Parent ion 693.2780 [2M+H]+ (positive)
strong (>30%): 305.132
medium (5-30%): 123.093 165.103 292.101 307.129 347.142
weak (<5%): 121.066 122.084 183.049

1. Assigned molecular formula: C18H22N2O3S
2. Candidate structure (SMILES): CS(=O)(=O)c1ccc(C(C)Nc2cccc(N(C)C(C)=O)c2)cc1
3. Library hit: N-(3-{[1-(4-methanesulfonylphenyl)ethyl]amino}phenyl)-N-methylacetamide
4. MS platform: Bruker timsTOF Pro 2
5. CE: 60 eV
6. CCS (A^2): 252.2
